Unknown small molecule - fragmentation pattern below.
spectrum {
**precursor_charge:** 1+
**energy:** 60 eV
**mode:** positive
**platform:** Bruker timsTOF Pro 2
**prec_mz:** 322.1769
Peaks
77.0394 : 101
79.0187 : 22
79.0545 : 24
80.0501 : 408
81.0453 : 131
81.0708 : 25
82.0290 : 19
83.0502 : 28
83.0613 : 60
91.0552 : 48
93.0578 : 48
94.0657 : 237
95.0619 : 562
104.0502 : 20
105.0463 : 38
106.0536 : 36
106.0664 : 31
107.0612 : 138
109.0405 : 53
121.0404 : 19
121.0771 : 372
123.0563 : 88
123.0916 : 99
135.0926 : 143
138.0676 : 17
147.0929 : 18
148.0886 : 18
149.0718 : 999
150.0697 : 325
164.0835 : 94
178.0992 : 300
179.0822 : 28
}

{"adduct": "[M+H]+", "formula": "C16H23N3O4", "smiles": "Cn1nc(C(=O)NCC(C(=O)O)C2CCOCC2)cc1C1CC1"}
